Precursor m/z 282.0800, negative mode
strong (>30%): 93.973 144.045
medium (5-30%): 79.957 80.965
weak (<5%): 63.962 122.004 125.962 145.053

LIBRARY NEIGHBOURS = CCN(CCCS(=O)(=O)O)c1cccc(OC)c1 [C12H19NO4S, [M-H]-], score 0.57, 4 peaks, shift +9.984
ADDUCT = [M]-
FORMULA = C13H16NO4S+
DIAGNOSTIC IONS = 79.957 = SO3 radical anion
SMILES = COc1ccc2c(ccc[n+]2CCCS(=O)(=O)O)c1
INSTRUMENT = Orbitrap ID-X
COLLISION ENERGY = NCE 60%
